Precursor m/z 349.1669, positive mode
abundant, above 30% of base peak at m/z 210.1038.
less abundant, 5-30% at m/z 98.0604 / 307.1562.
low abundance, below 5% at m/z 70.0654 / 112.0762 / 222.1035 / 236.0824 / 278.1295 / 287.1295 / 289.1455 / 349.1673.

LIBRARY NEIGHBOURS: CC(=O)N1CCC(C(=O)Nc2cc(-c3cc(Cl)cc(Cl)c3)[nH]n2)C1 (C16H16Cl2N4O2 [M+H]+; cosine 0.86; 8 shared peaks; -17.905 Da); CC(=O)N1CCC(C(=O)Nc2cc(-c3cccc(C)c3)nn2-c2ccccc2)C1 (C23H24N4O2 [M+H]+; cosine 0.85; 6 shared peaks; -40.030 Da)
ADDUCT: [M+H]+
FORMULA: C20H20N4O2
SMILES: CC(=O)N1CCC(C(=O)Nc2cccc(-c3nc4ccccc4[nH]3)c2)C1
INSTRUMENT: Bruker timsTOF Pro 2
COLLISION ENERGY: 40 eV
CCS: 178.0
